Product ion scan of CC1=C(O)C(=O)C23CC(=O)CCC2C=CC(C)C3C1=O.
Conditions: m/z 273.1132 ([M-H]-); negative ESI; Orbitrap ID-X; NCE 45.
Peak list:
        MZ  INTENSITY        ion
  108.0215          3    C6H4O2-
  122.0372          3    C7H6O2-
  123.0449        100    C7H7O2-
  137.0239          2    C7H5O3-
  150.0318          2    C8H6O3-
  151.0398         52    C8H7O3-
  164.0474          2    C9H8O3-
  191.0708          3  C11H11O3-
  245.1173         17  C15H17O3-
  255.1016          5  C16H15O3-
  273.1121         29  C16H17O4-
